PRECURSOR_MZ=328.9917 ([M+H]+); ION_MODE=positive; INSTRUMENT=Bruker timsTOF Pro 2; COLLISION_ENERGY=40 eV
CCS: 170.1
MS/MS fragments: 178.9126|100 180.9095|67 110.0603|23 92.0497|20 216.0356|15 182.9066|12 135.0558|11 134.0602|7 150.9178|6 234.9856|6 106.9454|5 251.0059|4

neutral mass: 327.9840
precursor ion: C13H11Cl2N2O2S+
formula: C13H10Cl2N2O2S
smiles: CC(=O)Nc1cccc(NC(=O)c2cc(Cl)sc2Cl)c1
